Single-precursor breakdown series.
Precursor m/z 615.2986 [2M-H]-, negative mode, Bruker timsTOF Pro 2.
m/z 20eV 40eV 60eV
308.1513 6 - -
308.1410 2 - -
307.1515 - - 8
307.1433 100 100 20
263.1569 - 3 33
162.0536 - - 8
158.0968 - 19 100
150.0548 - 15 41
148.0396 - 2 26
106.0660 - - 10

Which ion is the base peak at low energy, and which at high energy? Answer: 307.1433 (C19H19N2O2-) and 158.0968 (C11H12N-), respectively.
1. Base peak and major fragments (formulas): 307.1433 C19H19N2O2-; 263.1569 C18H19N2-; 158.0968 C11H12N-; 150.0548 C8H8NO2-; 148.0396 C8H6NO2-; 106.0660 C7H8N-
2. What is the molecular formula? C19H20N2O2
3. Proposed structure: Cc1cc(C)c2cc(CNCc3ccc(C(=O)O)cc3)[nH]c2c1
